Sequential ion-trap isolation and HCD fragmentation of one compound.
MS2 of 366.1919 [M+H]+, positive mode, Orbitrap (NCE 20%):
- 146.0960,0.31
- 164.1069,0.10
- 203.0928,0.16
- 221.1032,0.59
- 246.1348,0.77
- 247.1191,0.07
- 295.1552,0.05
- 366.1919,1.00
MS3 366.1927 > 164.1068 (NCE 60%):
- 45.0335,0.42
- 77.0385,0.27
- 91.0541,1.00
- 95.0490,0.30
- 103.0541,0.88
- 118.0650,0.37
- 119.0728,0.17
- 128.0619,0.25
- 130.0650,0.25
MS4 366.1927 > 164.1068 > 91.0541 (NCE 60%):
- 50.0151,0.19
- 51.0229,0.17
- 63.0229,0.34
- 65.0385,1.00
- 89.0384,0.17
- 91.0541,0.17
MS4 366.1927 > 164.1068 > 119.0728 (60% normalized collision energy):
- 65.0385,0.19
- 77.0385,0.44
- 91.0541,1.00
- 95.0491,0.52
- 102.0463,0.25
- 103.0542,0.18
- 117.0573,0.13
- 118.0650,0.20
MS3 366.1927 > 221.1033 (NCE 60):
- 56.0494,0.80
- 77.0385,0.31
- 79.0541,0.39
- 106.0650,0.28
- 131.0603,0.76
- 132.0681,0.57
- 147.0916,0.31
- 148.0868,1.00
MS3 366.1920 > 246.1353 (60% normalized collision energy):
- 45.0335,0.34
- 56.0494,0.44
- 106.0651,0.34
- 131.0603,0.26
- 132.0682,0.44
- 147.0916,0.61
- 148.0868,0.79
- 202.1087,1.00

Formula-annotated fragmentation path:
C20H24N5O2+ -(C10H10N4O)-> C10H14NO+ -(C3H7NO)-> C7H7+
C20H24N5O2+ -(C10H10N4O)-> C10H14NO+ -(C2H5O)-> C8H9N+
C20H24N5O2+ -(C8H8O)-> C12H16N5O+
1. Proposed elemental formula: C20H23N5O2
2. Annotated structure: Cc1nn(C)c(C)c1-c1cc(C(=O)N2CCOC(c3ccccc3)C2)[nH]n1
